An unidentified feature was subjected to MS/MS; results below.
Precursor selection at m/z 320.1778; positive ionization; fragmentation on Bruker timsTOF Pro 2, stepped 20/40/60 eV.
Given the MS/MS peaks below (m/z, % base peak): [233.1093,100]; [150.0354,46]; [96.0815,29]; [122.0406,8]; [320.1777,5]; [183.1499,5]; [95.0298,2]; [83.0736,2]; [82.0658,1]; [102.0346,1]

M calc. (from [M+H]+): 320.1778 - 1.0073 = 319.1705 Da
Considering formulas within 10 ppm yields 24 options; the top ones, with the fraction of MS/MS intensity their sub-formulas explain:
C10H22FN9S +0.7 ppm, 75%
C17H22FN3O2 +2.9 ppm, 100%
C20H21N3O +6.5 ppm, 95%
C10H19F2N9O +7.7 ppm, 75%
C12H25N5O3S +8.5 ppm, 74%
With C17H22FN3O2, the peak at m/z 122.0406 becomes C7H5FN+; with C20H21N3O it stays unassigned.
C17H22FN3O2 was retained as the molecular formula: +2.9 ppm, RDBE 8, best fragment agreement.
Breaking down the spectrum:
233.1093 C13H14FN2O+, loss of C4H9NO
183.1499 C10H19N2O+, loss of C7H4FNO
150.0354 C8H5FNO+, loss of C9H18N2O
122.0406 C7H5FN+, loss of C10H18N2O2
96.0815 C6H10N+, loss of C11H13FN2O2
Explained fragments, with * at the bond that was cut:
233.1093 *C1CCCCN1Cc1nc2ccc(F)cc2o1
183.1499 *CN1CCCCC1CC(=O)NCC
150.0354 *Cc1nc2ccc(F)cc2o1
Formula C17H22FN3O2 - structure c12ccc(F)cc1oc(CN1CCCCC1CC(=O)NCC)n2.
